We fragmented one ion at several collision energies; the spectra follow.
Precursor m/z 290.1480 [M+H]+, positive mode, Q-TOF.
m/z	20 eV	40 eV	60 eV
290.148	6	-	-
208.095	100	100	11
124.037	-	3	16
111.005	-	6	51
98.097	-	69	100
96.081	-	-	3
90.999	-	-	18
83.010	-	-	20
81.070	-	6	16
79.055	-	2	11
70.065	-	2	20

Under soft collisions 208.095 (C9H13F3NO+) leads; under hard collisions 98.097 (C6H12N+) leads.
Q: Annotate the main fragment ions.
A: 208.095 C9H13F3NO+, 124.037 C4H5F3N+, 111.005 C3H2F3O+, 98.097 C6H12N+, 90.999 C3HF2O+, 83.010 C2H2F3+, 81.070 C6H9+, 79.055 C6H7+
Q: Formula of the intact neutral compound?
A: C13H18F3N3O
Q: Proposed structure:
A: n1cc(C)cn1CC1CCCCN1C(=O)CC(F)(F)F
